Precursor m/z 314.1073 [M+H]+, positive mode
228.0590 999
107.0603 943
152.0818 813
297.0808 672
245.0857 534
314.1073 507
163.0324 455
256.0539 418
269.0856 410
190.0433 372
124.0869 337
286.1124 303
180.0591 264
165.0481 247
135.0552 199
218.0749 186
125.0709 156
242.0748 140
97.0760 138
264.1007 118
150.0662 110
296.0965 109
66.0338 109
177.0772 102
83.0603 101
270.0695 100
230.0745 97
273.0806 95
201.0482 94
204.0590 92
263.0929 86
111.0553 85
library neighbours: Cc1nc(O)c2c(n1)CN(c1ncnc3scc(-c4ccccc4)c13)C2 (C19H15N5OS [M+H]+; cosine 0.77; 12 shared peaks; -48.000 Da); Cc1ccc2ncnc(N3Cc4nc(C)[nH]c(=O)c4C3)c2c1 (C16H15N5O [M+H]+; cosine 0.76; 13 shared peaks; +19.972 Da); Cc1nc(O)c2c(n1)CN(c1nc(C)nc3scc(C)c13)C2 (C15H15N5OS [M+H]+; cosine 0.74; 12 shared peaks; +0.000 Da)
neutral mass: 313.0997
formula: C15H15N5OS
groups: thiophene; pyrimidine
smiles: Cc1nc2c(c(=O)[nH]1)CN(c1ncnc3sc(C)c(C)c13)C2
instrument: Orbitrap ID-X
collision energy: NCE 45%
